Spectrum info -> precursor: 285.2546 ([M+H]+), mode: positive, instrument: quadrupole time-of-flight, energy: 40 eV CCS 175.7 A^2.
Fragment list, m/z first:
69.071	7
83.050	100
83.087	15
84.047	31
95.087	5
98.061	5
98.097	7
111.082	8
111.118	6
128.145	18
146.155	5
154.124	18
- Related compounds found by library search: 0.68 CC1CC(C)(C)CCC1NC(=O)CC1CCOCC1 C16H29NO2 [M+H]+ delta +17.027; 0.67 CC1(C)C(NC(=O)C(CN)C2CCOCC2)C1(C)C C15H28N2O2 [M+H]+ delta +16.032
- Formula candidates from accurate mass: C16H32N2O2 (+3.3 ppm)
- State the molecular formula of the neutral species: C16H32N2O2
- Formula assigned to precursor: C16H33N2O2+
- Major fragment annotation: 154.124 C9H16NO+, 128.145 C8H18N+, 84.047 C4H6NO+, 83.087 C6H11+, 83.050 C5H7O+
- Translate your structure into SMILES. CC(C)CC(CCO)CNC(=O)N1CC(C)(C)C1(C)C
